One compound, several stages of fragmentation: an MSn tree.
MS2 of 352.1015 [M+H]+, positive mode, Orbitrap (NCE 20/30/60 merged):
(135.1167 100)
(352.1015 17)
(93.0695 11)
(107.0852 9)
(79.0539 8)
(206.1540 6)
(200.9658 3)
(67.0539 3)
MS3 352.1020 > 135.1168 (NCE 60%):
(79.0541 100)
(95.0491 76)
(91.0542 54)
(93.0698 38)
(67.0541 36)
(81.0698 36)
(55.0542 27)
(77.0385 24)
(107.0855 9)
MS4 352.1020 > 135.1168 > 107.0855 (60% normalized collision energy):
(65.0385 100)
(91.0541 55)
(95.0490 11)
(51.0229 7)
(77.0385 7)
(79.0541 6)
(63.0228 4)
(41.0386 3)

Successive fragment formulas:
C16H23BrN3O+ -(C6H8BrN3O)-> C10H15+ -(C2H4)-> C8H11+
Question: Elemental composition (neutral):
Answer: C16H22BrN3O
Question: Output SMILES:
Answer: O=C(CCn1cc(Br)cn1)NC12CC3CC(CC(C3)C1)C2
